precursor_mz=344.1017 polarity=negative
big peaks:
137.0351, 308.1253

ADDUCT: [M+Cl]-
FORMULA: C14H19N3O5
NEUTRAL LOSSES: ClH (hydrogen chloride) to 308.1253
GROUPS: amide; alcohol; tertiary amine; nitro; benzene ring; pyrrolidine
SMILES: O=C(CCN1CC(O)CC1CO)Nc1ccccc1[N+](=O)[O-]
INSTRUMENT: Orbitrap ID-X
COLLISION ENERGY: NCE 20
